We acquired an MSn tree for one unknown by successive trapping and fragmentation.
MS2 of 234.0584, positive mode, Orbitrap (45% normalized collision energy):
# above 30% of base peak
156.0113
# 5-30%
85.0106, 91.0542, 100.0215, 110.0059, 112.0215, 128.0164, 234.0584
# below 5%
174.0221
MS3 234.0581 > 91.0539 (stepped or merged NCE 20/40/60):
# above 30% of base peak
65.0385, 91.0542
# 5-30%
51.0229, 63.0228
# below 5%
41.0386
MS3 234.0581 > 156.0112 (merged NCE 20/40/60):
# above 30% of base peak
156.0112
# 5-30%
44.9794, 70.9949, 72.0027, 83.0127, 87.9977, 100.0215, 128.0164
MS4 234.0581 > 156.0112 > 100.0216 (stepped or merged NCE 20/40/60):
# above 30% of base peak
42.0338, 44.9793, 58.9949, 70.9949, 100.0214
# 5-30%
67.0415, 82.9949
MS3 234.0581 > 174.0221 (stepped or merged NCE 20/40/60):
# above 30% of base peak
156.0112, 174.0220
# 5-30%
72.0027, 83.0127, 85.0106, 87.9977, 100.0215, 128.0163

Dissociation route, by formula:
C12H12NO2S+ -(C5H5NO2S)-> C7H7+
C12H12NO2S+ -(C6H6)-> C6H6NO2S+ -(C2O2)-> C4H6NS+
Precursor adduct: [M+H]+. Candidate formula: C12H11NO2S. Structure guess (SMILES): Cc1nc(Cc2ccccc2)sc1C(=O)O.
